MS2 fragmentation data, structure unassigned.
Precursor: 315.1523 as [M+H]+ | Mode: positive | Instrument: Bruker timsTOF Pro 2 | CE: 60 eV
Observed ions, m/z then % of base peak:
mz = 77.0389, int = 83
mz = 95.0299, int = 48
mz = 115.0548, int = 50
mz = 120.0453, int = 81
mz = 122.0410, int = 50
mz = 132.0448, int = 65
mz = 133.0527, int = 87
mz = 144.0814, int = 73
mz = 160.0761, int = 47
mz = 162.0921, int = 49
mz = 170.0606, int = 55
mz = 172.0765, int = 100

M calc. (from [M+H]+): 315.1523 - 1.0073 = 314.1450 Da
There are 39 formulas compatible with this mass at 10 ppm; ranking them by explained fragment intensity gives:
C15H20F2N2O3 +2.6 ppm, 100%
C11H19FN8S +4.1 ppm, 100%
C15H23FN2O2S -4.5 ppm, 100%
C18H19FN2O2 +6.3 ppm, 100%
C13H20ClFN6 +9.0 ppm, 100%
Explained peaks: C15H20F2N2O3 ties C11H19FN8S. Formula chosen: C15H20F2N2O3 (+2.6 ppm, RDBE 6).
Going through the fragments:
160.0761 C10H10NO+, loss of C5H11F2NO2
133.0527 C8H7NO+, loss of C7H14F2NO2
132.0448 C8H6NO+, loss of C7H15F2NO2
115.0548 C9H7+, loss of C6H14F2N2O3
77.0389 C6H5+, loss of C9H16F2N2O3; phenyl
Fragment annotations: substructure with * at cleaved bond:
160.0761 *Oc1ccccc1N1CCC(*)C1
77.0389 *c1ccccc1*
Verdict: N-{1-[2-(difluoromethoxy)phenyl]pyrrolidin-3-yl}-3-methoxypropanamide, formula C15H20F2N2O3, SMILES O=C(CCOC)NC1CCN(c2ccccc2OC(F)F)C1.
Stereochemistry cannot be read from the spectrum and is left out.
